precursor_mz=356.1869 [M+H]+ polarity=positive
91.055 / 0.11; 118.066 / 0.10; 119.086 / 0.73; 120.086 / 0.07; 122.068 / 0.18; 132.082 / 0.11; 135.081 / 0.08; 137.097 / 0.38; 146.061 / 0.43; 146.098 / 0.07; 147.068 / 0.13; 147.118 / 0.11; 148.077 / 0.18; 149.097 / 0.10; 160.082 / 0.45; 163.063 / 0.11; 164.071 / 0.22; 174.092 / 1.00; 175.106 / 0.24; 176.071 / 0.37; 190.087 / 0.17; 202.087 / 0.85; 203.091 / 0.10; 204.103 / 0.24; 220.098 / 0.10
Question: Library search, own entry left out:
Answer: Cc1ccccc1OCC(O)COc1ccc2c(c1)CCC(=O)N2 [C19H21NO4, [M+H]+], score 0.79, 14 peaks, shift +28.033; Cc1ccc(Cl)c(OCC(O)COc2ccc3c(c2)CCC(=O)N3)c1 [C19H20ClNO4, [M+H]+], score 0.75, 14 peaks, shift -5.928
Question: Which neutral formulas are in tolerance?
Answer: C22H21N5 (-0.2 ppm), C16H28F3NO2S (+1.0 ppm), C21H25NO4 (+3.6 ppm), C16H31F2NOS2 (-5.3 ppm), C15H30FNO5S (-9.1 ppm); 43 CHNOPSFCl formulas within 10 ppm
Question: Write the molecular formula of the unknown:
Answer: C21H25NO4
Question: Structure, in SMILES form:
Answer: Cc1ccc(C)c(OCC(O)COc2ccc3c(c2)NC(=O)CC3)c1C
Question: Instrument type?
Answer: Bruker timsTOF Pro 2
Question: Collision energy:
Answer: 40 eV
Question: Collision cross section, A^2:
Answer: 179.1
